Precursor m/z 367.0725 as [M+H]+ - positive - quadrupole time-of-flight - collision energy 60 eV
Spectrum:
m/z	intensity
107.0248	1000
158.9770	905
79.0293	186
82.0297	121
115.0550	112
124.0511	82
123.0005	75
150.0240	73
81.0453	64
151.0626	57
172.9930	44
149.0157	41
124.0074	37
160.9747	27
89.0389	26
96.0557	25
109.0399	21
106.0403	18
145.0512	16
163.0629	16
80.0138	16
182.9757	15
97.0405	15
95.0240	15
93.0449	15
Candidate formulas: C16H16Cl2N4O2 (+0.5 ppm), C12H8F6N6O (-3.2 ppm), C11H15F5N2O4S (-5.6 ppm); 162 CHNOPSFCl formulas within 10 ppm
Formula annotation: C16H16Cl2N4O2
What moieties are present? methoxy; benzene ring; pyrimidine; aryl chloride
What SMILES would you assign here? COCCC(Nc1ncnc2onc(C)c12)c1ccc(Cl)c(Cl)c1
